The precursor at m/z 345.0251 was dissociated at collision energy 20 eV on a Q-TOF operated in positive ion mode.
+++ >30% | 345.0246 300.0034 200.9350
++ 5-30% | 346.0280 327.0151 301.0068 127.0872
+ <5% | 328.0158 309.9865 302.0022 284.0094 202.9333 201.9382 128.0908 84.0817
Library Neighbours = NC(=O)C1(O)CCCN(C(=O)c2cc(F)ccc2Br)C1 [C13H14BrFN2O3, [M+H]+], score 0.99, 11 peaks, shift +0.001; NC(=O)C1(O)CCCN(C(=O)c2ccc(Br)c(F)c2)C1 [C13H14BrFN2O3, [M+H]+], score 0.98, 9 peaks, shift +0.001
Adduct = [M+H]+
Neutral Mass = 344.0172
Formula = C13H14BrFN2O3
Smiles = NC(=O)C1(O)CCCN(C(=O)c2ccc(Br)cc2F)C1
